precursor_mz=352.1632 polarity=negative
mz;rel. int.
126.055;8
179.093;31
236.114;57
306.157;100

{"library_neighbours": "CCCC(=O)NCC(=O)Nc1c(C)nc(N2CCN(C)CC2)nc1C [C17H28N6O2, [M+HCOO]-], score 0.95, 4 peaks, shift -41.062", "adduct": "[M+HCOO]-", "formula": "C14H21N5O3", "rdbe": "7", "smiles": "CCCC(=O)NCC(=O)Nc1cnc(N2CCOCC2)nc1", "instrument": "Orbitrap ID-X", "collision_energy": "merged NCE 15/20/60"}
